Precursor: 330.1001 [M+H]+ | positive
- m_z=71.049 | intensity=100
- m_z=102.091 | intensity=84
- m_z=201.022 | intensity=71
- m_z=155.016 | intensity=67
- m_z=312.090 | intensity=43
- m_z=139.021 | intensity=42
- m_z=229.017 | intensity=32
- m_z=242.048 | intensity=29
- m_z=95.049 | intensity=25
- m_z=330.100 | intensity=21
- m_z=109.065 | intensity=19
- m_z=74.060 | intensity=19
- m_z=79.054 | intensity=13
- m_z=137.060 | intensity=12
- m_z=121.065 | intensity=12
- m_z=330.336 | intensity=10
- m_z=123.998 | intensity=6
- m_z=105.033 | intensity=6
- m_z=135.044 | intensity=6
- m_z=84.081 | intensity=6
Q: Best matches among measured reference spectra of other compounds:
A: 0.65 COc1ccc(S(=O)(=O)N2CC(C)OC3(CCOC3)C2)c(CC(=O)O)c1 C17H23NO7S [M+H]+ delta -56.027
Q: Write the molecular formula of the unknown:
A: C14H19NO6S
Q: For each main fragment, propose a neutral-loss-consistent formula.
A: 312.090 C14H18NO5S+, 242.048 C10H12NO4S+, 229.017 C9H9O5S+, 201.022 C8H9O4S+, 155.016 C7H7O2S+, 139.021 C7H7OS+, 102.091 C5H12NO+, 71.049 C4H7O+
Q: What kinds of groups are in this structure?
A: carboxylic acid; methoxy; sulfonamide; benzene ring
Q: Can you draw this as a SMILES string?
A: c1(OC)ccc(S(=O)(=O)N(C)C2CCOC2)c(CC(=O)O)c1
Q: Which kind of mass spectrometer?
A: Orbitrap ID-X
Q: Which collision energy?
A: merged NCE 15/20/60
